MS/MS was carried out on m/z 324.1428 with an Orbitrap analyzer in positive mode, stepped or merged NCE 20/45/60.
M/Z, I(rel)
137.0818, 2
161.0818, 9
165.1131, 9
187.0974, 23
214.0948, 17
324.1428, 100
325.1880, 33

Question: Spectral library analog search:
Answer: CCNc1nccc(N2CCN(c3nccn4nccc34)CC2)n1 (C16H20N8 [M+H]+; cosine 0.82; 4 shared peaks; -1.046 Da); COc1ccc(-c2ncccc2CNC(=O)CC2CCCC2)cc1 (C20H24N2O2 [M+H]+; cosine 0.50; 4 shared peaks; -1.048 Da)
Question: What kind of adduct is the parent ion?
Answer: [M+Na]+
Question: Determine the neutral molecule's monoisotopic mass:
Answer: 301.1539
Question: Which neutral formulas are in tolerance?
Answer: C15H19N5O2 (-1.0 ppm), C12H25F2NO3S (+4.2 ppm), C9H25Cl2N7 (-4.2 ppm); 12 CHNOPSFCl formulas within 5 ppm
Question: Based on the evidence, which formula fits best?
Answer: C15H19N5O2
Question: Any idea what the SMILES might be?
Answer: Cc1ccc(OC2CCCN(C(=O)Cn3cccn3)C2)nn1
